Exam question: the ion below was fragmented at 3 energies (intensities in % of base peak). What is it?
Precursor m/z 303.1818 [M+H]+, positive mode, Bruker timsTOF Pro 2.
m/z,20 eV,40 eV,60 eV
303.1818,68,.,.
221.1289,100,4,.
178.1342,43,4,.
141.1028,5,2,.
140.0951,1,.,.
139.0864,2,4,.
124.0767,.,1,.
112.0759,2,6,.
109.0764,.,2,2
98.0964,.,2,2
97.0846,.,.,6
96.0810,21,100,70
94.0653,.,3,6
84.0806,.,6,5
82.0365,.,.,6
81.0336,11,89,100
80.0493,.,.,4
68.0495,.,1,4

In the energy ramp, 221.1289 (C12H17N2O2+) starts as the base peak and 81.0336 (C5H5O+) ends as it.
{"fragments": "221.1289 C12H17N2O2+; 178.1342 C10H16N3+; 96.0810 C6H10N+; 81.0336 C5H5O+", "formula": "C16H22N4O2", "name": "N-[(furan-2-yl)methyl]-2-{2-[(4-methyl-1H-pyrazol-1-yl)methyl]pyrrolidin-1-yl}acetamide", "smiles": "C1CCC(Cn2cc(C)cn2)N1CC(=O)NCc1ccco1"}
